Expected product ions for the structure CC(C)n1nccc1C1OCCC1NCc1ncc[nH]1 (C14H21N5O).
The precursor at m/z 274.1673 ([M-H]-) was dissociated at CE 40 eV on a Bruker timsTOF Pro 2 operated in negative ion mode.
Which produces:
strong (>30%): 67.031 [C3H3N2-] 80.039 [C4H4N2-] 81.047 [C4H5N2-] 92.026 96.056 [C4H6N3-] 107.062 [C6H7N2-] 124.052 134.072 [C7H8N3-]
CCS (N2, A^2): 162.9
